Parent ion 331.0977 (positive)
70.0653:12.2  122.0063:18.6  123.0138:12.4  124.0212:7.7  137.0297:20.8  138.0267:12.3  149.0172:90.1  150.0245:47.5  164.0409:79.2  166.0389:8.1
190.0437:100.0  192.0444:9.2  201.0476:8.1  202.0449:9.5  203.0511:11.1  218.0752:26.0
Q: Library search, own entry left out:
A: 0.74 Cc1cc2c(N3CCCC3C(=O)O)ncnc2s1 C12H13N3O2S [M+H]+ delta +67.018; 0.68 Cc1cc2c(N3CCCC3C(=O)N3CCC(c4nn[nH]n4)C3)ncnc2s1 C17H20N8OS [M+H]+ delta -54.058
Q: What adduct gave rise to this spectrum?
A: [M+H]+
Q: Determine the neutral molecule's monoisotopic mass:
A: 330.0899
Q: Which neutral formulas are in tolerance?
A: C10H16F6O5 (+0.7 ppm), C14H14N6O2S (+1.6 ppm), C11H15FN6O3S (-1.9 ppm), C10H19FN2O7S (+2.2 ppm); 83 CHNOPSFCl formulas within 10 ppm
Q: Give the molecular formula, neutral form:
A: C14H14N6O2S
Q: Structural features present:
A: amide; pyrrolidine; thiophene; pyrimidine
Q: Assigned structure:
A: Cc1cc2c(N3CCCC3c3nc(C(N)=O)no3)ncnc2s1
Q: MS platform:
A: Bruker timsTOF Pro 2
Q: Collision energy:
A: 60 eV
Q: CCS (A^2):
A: 175.2
